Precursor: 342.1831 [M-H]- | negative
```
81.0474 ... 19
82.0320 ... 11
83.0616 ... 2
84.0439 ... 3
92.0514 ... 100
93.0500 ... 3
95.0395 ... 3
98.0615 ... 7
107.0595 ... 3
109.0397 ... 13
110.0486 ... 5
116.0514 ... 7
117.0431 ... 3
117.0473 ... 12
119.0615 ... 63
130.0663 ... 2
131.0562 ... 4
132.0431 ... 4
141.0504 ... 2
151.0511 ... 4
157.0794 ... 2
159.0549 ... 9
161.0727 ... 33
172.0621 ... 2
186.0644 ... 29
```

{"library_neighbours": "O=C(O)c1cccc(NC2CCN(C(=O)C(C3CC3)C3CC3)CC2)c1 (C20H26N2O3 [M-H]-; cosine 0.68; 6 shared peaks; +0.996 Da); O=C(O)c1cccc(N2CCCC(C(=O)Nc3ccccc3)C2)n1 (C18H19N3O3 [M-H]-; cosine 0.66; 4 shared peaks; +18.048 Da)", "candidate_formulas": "C10H27FN7O3P (+2.0 ppm), C19H25N3O3 (+2.3 ppm), C12H30N3O6P (+9.2 ppm), C24H25NO (-9.4 ppm); 39 CHNOPSFCl formulas within 10 ppm", "formula": "C19H25N3O3", "precursor_ion": "C19H24N3O3-", "fragments": "161.0727 C9H9N2O-; 109.0397 C5H5N2O-; 81.0474 C4H5N2-", "groups": "amide, alcohol, benzene ring, pyrazole", "smiles": "Cn1c(CNC(=O)CC2(O)CCCCC2)cc(=O)n1-c1ccccc1", "instrument": "Bruker timsTOF Pro 2", "collision_energy": "60 eV", "ccs": "187.9"}
